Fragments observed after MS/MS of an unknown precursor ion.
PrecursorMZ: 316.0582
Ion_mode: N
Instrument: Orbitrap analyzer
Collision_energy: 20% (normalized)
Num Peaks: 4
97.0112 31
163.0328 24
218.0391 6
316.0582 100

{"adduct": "[M-H]-", "formula": "C15H15N3OS2", "smiles": "Cc1csc(C(=O)NCc2cc(-c3cccs3)nn2C)c1"}
